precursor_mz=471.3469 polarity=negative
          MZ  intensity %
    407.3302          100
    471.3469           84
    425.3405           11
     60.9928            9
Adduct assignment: [M-H]-
Determine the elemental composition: C30H48O4
Key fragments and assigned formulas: 425.3405 C29H45O2-, 407.3302 C29H43O-
Which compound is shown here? Echinocystic acid
SMILES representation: CC1(C)CCC2(C(=O)O)C(O)CC3(C)C(=CCC4C5(C)CCC(O)C(C)(C)C5CCC43C)C2C1
Where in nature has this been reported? Eclipta prostrata, Eclipta alba, Adenanthera pavonina, Gleditsia triacanthos and others
MS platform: Orbitrap ID-X
CE: NCE 45
